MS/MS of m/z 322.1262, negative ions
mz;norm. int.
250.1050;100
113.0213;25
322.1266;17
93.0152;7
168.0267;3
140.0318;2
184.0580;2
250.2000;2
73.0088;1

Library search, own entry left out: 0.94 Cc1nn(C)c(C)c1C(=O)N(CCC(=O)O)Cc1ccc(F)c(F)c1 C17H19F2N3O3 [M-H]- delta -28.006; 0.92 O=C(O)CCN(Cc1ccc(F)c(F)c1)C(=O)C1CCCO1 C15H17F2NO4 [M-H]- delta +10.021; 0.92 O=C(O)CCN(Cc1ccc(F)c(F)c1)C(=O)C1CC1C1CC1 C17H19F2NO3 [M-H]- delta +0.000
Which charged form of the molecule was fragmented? [M-H]-
Monoisotopic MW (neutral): 323.1333
State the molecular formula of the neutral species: C17H19F2NO3
Which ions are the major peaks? 250.1050 C14H14F2NO-, 168.0267 C8H4F2NO-, 113.0213 C6H3F2-
Single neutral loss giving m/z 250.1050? C3H4O2
Can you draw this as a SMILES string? O=C(O)CCN(Cc1ccc(F)c(F)c1)C(=O)C1C2CCCC21
Instrument: Bruker timsTOF Pro 2
Energy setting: stepped 20/40/60 eV
Collision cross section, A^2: 180.0
